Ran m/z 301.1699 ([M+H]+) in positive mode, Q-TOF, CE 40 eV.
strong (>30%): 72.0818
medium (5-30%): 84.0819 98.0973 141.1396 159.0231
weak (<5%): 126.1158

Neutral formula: C13H24N4O2S. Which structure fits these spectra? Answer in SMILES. CCN1CC(C)N(S(=O)(=O)c2cnn(CC)c2)C(C)C1. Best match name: 4-ethyl-1-[(1-ethyl-1H-pyrazol-4-yl)sulfonyl]-2,6-dimethylpiperazine.
